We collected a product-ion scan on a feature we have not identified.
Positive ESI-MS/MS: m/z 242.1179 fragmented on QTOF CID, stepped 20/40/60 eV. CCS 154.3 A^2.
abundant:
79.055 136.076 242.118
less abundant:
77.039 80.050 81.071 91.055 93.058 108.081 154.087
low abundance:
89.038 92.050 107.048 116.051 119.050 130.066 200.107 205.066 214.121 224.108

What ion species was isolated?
[M+H-H2O]+
Anyone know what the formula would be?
C15H17NO3
2D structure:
OCc1ccc(OCc2noc3c2CCCC3)cc1
Identify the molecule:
{4-[(4,5,6,7-tetrahydro-1,2-benzoxazol-3-yl)methoxy]phenyl}methanol
